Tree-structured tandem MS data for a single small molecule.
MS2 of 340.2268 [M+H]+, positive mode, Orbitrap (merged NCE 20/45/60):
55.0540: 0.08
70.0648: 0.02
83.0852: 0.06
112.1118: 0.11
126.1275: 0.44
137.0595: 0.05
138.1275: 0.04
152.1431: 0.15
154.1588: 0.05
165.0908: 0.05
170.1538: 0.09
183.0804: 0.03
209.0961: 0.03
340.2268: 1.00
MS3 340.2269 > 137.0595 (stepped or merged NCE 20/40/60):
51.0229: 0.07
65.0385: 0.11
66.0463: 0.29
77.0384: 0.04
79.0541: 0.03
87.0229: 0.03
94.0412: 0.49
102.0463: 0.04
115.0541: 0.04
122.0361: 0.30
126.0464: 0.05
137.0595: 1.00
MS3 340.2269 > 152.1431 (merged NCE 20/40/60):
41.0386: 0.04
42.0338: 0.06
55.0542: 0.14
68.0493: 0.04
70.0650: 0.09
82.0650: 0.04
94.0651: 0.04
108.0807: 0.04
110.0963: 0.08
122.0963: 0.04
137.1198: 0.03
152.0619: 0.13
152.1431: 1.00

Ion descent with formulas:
C22H30NO2+ -(C14H21N)-> C8H9O2+
C22H30NO2+ -(C12H12O2)-> C10H18N+
{"formula": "C22H29NO2", "smiles": "c1(OCC(O)CN2CC(C)CC(C)C2)ccc(-c2ccccc2)cc1"}
